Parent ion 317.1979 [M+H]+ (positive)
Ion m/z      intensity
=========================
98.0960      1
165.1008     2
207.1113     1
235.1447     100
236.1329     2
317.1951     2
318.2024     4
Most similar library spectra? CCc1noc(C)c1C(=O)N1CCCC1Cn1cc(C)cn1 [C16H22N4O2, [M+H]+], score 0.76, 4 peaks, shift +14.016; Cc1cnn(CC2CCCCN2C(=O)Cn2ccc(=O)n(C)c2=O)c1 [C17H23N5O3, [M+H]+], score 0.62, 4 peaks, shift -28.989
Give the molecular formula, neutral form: C17H24N4O2
Molecule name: 1-(3-ethyl-5-methyl-1,2-oxazole-4-carbonyl)-2-[(4-methyl-1H-pyrazol-1-yl)methyl]piperidine
SMILES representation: n1oc(C)c(C(=O)N2CCCCC2Cn2cc(C)cn2)c1CC
MS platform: Bruker timsTOF Pro 2
CE: 20 eV
Collision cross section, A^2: 177.1
